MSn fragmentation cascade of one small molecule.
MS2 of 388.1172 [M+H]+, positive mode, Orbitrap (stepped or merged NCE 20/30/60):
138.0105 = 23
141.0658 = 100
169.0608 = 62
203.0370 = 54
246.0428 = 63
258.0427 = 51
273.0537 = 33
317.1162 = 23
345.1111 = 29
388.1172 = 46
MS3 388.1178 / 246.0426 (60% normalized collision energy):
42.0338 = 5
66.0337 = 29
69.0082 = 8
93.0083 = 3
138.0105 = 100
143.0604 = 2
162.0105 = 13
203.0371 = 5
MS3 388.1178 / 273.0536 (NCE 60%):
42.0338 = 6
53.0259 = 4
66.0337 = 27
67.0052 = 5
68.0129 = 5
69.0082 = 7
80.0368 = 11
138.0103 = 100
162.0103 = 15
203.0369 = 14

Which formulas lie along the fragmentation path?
C18H19ClN5O3+, minus C5H9NO2 gives C13H10ClN4O+
Formula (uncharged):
C18H18ClN5O3
Library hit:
5-(3-CHLOROPHENYL)-7-METHYL-2-[2-(MORPHOLIN-4-YL)-2-OXOETHYL]-2H,3H-[1,2,4]TRIAZOLO[4,3-C]PYRIMIDIN-3-ONE
In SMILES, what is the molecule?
Cc1cc2nn(CC(=O)N3CCOCC3)c(=O)n2c(-c2cccc(Cl)c2)n1
